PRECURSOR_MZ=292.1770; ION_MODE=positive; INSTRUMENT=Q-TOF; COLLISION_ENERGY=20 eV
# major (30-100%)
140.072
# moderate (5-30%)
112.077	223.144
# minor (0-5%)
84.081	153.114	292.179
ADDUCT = [M+H]+
FORMULA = C14H21N5O2
SMILES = n1nccn1CC1CCCN1C(=O)CN1CCCCC1=O
